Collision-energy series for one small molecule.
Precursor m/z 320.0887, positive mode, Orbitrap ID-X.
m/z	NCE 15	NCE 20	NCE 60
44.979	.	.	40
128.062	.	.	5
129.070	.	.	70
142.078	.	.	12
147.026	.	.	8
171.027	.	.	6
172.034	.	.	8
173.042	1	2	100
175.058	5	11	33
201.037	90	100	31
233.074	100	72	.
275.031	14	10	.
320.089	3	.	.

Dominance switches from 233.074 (C12H13N2OS+) to 173.042 (C11H9S+) across the collision energy range.
ADDUCT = [M+H]+
FRAGMENTS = 275.031 C13H11N2OS2+; 233.074 C12H13N2OS+; 201.037 C12H9OS+; 175.058 C11H11S+; 173.042 C11H9S+; 44.979 CHS+
FORMULA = C15H17N3OS2
SMILES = CCNC(=S)NNC(=O)c1csc(C)c1-c1ccccc1
NAME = N-ethyl-2-[(5-methyl-4-phenyl-3-thienyl)carbonyl]hydrazinecarbothioamide
